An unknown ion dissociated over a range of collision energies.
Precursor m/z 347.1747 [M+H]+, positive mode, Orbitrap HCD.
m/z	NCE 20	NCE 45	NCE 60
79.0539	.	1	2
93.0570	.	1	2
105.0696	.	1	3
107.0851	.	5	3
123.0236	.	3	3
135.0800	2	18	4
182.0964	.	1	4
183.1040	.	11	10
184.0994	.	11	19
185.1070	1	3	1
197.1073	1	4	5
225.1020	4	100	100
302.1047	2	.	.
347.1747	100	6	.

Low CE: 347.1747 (C22H23N2O2+) most intense. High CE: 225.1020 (C14H13N2O+) most intense.
Which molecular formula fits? C22H22N2O2. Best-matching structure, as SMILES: Cc1ccc(OCC(=O)Nc2ccc(Cc3ccncc3)cc2)cc1C.
